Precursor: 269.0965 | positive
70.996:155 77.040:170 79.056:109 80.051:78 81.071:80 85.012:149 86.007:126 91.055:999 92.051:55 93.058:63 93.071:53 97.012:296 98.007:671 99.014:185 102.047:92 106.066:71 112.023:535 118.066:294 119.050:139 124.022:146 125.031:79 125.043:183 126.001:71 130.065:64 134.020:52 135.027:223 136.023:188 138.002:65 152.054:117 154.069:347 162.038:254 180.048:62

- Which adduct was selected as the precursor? [M+H]+
- Based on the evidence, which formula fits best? C12H16N2O3S
- Ring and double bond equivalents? 6
- SMILES: C1(c2ncsc2C(=O)NC(C)C(=O)O)CCCC1
- Which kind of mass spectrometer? Bruker timsTOF Pro 2
- Which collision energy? 60 eV
- Collision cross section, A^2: 162.2
